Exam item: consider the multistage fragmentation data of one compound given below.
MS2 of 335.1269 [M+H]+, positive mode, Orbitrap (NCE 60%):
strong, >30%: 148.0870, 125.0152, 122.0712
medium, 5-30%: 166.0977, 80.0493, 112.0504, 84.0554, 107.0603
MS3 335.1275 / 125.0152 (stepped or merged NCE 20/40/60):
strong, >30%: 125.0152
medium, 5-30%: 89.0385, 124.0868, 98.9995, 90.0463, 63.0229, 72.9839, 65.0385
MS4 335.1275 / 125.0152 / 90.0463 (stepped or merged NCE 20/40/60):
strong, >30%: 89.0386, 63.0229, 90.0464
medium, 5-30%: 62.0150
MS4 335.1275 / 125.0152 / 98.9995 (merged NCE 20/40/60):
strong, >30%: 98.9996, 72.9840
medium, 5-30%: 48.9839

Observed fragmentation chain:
C16H20ClN4O2+, minus C9H14N4O2 gives C7H6Cl+, minus Cl gives C7H6+
C16H20ClN4O2+, minus C9H14N4O2 gives C7H6Cl+, minus C2H2 gives C5H4Cl+
FORMULA: C16H19ClN4O2
SMILES: C1CC(CNC(=O)Cc2ccccc2Cl)OC1c1n[nH]c(C)n1
